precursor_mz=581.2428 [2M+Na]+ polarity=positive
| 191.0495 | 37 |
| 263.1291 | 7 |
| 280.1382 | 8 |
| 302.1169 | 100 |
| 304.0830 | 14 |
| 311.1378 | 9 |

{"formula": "C15H18FNO3", "precursor_ion": "C30H36F2N2NaO6+", "smiles": "CC(C(=O)N1CCCCC1C(=O)O)c1ccccc1F", "instrument": "Bruker timsTOF Pro 2", "collision_energy": "40 eV", "ccs": "230.6"}
